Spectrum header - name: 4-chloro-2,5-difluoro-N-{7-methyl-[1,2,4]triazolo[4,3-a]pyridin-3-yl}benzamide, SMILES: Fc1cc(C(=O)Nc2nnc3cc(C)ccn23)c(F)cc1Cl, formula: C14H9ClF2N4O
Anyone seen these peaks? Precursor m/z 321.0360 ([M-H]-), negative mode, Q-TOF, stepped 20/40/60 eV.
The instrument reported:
ABUNDANT, >30% | 126.9755,146.9820,301.0305
LESS ABUNDANT, 5-30% | 173.0471,236.0035,300.0224,321.0369
LOW ABUNDANCE, <5% | 274.0200
CCS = 170.7
